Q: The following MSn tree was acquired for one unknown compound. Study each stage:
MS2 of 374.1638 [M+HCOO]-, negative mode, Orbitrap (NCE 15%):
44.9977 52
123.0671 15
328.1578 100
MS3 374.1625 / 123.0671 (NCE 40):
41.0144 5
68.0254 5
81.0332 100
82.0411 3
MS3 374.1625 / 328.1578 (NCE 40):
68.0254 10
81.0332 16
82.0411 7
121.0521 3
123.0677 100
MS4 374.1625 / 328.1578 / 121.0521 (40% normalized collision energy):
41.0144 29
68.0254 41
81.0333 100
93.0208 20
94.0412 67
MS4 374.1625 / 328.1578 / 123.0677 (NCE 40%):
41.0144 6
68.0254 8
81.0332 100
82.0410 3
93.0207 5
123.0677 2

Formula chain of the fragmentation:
C18H21FN5O3-, minus C13H14FNO3 gives C5H7N4-
C18H21FN5O3-, minus CH2O2 gives C17H19FN5O-, minus C12H14FNO gives C5H5N4-
C18H21FN5O3-, minus CH2O2 gives C17H19FN5O-, minus C12H12FNO gives C5H7N4-
Neutral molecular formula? C17H20FN5O
SMILES: O=C(NCC1(Cc2ccc(F)cc2)CC1)N1CCn2ncnc2C1
Record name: N-({1-[(4-fluorophenyl)methyl]cyclopropyl}methyl)-5H,6H,7H,8H-[1,2,4]triazolo[1,5-a]pyrazine-7-carboxamide
